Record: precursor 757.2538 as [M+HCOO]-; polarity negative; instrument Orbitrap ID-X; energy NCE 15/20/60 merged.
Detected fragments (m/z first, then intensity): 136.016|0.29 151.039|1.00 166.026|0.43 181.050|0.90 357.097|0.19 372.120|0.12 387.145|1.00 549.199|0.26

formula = C33H44O17
smiles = COc1cc(C2OCC3C(c4cc(OC)c(OC5OC(CO)C(O)C(O)C5O)c(OC)c4)OCC23)ccc1OC1OC(CO)C(O)C(O)C1O
name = (+)-Medioresinol Di-O-
main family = Araliaceae
